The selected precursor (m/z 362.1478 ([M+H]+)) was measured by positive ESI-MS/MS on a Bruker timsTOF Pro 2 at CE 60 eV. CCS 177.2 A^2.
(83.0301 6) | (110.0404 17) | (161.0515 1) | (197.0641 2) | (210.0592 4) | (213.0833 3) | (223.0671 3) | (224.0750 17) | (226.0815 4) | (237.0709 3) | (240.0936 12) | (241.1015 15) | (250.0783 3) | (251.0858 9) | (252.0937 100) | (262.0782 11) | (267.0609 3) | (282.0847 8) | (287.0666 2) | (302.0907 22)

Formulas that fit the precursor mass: C19H18F3N3O (+0.9 ppm), C11H22F3N5O3S (+2.7 ppm), C12H24FNO10 (+5.8 ppm); 79 CHNOPSFCl formulas within 10 ppm. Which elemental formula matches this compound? C19H18F3N3O. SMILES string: CC(C)n1c(-c2cccc(C)c2NC(=O)C(F)F)nc2cc(F)ccc21.
